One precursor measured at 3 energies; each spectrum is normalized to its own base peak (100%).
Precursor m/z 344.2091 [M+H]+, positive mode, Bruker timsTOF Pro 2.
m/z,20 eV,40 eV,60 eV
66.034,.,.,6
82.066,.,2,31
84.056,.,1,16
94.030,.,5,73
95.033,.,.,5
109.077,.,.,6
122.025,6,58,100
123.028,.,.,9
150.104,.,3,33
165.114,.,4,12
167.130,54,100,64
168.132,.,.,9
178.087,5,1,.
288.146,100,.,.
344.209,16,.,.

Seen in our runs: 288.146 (C14H18N5O2+) tops the low-energy scan, 122.025 (C6H4NO2+) tops the high-energy scan.
{"fragments": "288.146 C14H18N5O2+, 167.130 C8H15N4+, 165.114 C8H13N4+, 150.104 C8H12N3+, 122.025 C6H4NO2+, 94.030 C5H4NO+, 84.056 C3H6N3+, 82.066 C5H8N+", "formula": "C18H25N5O2", "smiles": "CC(C)COc1ncccc1C(=O)N1CCC(c2nncn2C)CC1", "name": "3-[4-(4-methyl-4H-1,2,4-triazol-3-yl)piperidine-1-carbonyl]-2-(2-methylpropoxy)pyridine"}
